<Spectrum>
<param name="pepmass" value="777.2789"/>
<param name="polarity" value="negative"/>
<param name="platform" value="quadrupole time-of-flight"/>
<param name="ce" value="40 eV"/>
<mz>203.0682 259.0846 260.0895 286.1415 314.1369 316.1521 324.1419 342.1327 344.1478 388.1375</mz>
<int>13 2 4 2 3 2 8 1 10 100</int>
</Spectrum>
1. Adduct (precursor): [2M-H]-
2. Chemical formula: C21H21F2NO4
3. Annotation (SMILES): Cc1cc(F)ccc1-c1ccc(C(=O)N(CC(=O)O)C2CCOCC2)cc1F
